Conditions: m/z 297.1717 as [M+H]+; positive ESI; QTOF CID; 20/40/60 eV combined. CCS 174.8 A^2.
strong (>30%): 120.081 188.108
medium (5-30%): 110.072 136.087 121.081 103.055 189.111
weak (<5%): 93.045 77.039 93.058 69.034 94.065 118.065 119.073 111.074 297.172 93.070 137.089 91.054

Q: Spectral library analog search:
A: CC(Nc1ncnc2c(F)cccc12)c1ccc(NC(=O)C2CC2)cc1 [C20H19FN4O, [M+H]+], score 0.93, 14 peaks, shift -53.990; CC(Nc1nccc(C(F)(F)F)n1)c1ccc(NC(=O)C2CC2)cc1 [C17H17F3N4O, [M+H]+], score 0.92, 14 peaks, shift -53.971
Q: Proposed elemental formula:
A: C17H20N4O
Q: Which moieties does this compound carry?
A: amide, benzene ring, pyrimidine
Q: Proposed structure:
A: Cc1ccnc(NC(C)c2ccc(NC(=O)C3CC3)cc2)n1
Q: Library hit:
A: N-(4-{1-[(4-methylpyrimidin-2-yl)amino]ethyl}phenyl)cyclopropanecarboxamide
